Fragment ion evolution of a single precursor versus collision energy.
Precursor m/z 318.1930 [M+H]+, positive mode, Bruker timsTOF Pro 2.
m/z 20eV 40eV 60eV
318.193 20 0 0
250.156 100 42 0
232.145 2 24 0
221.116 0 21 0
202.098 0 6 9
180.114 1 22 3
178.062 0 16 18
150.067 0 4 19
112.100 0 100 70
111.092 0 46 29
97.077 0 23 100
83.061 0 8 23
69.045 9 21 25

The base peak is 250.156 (C13H20N3O2+) when the collision energy is low and 97.077 (C5H9N2+) when it is high.
{"fragments": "250.156 C13H20N3O2+, 232.145 C13H18N3O+, 221.116 C11H15N3O2+, 180.114 C9H14N3O+, 178.062 C8H8N3O2+, 150.067 C7H8N3O+, 112.100 C6H12N2+, 111.092 C6H11N2+", "formula": "C16H23N5O2", "smiles": "[nH]1ccnc1C1CN(C(=O)c2cc(C(C)C)on2)CCN1CC", "name": "1-ethyl-2-(1H-imidazol-2-yl)-4-[5-(propan-2-yl)-1,2-oxazole-3-carbonyl]piperazine"}
